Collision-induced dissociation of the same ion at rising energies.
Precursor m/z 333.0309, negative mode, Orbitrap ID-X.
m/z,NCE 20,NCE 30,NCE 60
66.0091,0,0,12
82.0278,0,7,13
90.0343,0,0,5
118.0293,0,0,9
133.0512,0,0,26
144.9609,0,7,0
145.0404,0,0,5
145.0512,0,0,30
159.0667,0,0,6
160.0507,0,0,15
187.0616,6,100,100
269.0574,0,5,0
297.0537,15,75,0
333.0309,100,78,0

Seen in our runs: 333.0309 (C15H11Cl2N4O-) tops the low-energy scan, 187.0616 (C9H7N4O-) tops the high-energy scan.
- Adduct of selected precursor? [M-H]-
- Peak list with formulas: 297.0537 C15H10ClN4O-; 187.0616 C9H7N4O-; 160.0507 C8H6N3O-; 145.0512 C7H5N4-; 133.0512 C6H5N4-; 82.0278 C2H2N4-; 66.0091 C2N3-
- What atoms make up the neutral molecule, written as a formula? C15H12Cl2N4O
- Elucidated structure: c1cc(C2C3=C(CCCC3=O)Nc3ncnn32)c(Cl)cc1Cl
